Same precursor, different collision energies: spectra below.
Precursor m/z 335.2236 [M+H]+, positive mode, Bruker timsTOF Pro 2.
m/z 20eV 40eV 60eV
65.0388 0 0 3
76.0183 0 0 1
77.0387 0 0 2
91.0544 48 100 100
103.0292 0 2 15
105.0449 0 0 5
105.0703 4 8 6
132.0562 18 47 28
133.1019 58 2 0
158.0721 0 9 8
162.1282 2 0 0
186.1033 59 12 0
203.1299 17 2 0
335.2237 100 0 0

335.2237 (C21H27N4+) is most intense at low collision energy but is overtaken by 91.0544 (C7H7+) at high collision energy.
1. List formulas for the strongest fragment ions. 203.1299 C11H15N4+; 186.1033 C11H12N3+; 133.1019 C10H13+; 132.0562 C7H6N3+; 103.0292 C6H3N2+; 91.0544 C7H7+
2. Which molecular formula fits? C21H26N4
3. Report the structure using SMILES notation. c1(C(C)C(C)NC2CCN(c3ccc(C#N)cn3)CC2)ccccc1
